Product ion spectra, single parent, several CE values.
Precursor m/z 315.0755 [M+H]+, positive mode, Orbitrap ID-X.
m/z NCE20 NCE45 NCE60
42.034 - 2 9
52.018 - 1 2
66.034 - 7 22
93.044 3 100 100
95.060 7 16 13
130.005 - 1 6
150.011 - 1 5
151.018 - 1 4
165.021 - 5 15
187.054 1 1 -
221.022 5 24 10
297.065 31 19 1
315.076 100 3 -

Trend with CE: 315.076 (C14H12ClN6O+) dominant early, 93.044 (C5H5N2+) dominant late.
1. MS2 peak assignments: 297.065 C14H10ClN6+, 221.022 C9H6ClN4O+, 95.060 C5H7N2+, 93.044 C5H5N2+
2. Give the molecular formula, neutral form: C14H11ClN6O
3. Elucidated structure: Cc1nccc(C(=O)Nc2ccn(-c3ncccc3Cl)n2)n1
